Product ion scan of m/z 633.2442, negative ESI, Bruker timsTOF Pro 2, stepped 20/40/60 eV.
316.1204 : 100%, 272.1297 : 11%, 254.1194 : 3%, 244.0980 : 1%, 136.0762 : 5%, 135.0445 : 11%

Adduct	[2M-H]-
Neutral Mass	317.1263
Formula	C17H19NO5
Precursor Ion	C34H37N2O10-
Smiles	CCc1oc(C(=O)Nc2cc(COC)cc(C(=O)O)c2)cc1C
